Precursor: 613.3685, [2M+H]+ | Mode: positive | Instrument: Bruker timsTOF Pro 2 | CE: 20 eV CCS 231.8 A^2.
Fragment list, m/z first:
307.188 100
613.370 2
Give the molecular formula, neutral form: C14H22N6O2
